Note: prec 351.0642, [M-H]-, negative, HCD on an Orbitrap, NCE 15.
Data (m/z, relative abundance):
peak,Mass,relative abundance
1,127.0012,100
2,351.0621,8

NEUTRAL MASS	352.0715
FORMULA	C16H17FN2O2S2
SMILES	CC(=O)c1sc(NC(=O)CCCSc2ccc(F)cc2)nc1C
